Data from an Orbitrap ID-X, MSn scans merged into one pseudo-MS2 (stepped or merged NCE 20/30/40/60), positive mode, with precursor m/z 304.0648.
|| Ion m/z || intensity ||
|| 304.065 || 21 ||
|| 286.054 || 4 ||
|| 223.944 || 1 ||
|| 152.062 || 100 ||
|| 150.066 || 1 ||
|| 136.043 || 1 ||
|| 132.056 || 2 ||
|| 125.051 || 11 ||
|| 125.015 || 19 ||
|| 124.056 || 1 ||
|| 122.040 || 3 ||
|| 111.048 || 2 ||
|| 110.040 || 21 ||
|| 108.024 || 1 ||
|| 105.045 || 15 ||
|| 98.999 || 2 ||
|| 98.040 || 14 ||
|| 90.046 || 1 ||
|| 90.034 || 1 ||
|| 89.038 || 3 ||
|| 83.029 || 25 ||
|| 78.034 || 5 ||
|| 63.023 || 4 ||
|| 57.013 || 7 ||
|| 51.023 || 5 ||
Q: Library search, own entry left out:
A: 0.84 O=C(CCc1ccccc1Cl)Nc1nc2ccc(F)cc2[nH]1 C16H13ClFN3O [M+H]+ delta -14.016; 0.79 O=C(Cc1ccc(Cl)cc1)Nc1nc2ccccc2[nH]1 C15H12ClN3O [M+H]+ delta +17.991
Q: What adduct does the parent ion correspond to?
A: [M+H]+
Q: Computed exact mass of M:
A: 303.0575
Q: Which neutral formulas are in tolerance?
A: C15H11ClFN3O (+0.2 ppm), C10H16F3NO2S2 (+0.2 ppm), C13H7F2N5O2 (+2.5 ppm), C9H12F3NO7 (+3.1 ppm), C12H12ClF2N3O2 (-3.6 ppm); 24 CHNOPSFCl formulas within 5 ppm
Q: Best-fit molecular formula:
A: C15H11ClFN3O
Q: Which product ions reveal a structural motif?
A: 125.015 = chlorobenzyl
Q: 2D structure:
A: O=C(Cc1cccc(Cl)c1)Nc1n[nH]c2cccc(F)c12
Q: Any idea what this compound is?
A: EDJ-MED-c8e7a002-13
